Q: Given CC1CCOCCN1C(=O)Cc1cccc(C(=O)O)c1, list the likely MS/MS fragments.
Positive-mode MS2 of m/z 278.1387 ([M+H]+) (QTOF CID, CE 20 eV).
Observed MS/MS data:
74.060	22	C3H8NO+
116.107	999	C6H14NO+
135.044	311	C8H7O2+
206.081	206	C11H12NO3+
224.091	35	C11H14NO4+
260.128	409	C15H18NO3+
278.138	399	C15H20NO4+
CCS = 165.0
